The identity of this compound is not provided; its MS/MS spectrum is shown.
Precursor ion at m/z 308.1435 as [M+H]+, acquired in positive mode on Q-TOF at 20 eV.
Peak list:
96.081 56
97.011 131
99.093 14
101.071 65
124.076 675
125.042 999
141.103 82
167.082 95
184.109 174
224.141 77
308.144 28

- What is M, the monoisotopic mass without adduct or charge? 307.1354
- Parent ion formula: C15H22N3O2S+
- Dominant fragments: 184.109 C8H14N3O2+, 125.042 C7H9S+, 124.076 C7H10NO+
- Which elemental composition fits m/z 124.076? C7H10NO+
- What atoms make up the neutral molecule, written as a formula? C15H21N3O2S
- Unsaturation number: 7
- So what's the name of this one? 3-(1-cyclopropyl-5-oxopyrrolidin-3-yl)-1-[1-(thiophen-2-yl)propyl]urea
- Give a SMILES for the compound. CCC(NC(=O)NC1CC(=O)N(C2CC2)C1)c1cccs1
